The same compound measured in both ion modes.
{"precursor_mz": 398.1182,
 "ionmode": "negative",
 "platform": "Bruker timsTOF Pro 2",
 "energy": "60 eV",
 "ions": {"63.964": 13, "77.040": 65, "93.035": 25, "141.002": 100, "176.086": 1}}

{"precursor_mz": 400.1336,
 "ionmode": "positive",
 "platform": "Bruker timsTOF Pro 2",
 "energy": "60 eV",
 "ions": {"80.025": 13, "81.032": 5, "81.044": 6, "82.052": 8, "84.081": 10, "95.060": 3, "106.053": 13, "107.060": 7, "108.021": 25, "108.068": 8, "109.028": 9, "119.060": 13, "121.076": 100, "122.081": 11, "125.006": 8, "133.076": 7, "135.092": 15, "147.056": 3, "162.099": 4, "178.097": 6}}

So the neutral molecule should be 399.1255 from 398.1182 as [M-H]-, 399.1263 from 400.1336 as [M+H]+.
formula: C20H21N3O4S
fragments: from the [M+H]+ precursor, 135.092 C8H11N2+, 121.076 C7H9N2+, 119.060 C7H7N2+, 106.053 C6H6N2+, 84.081 C5H10N+
smiles: c1(C(=O)N2CCCCC2c2ncc[nH]2)ccc(CS(=O)(=O)c2ccccc2)o1
name: 1-{5-[(benzenesulfonyl)methyl]furan-2-carbonyl}-2-(1H-imidazol-2-yl)piperidine
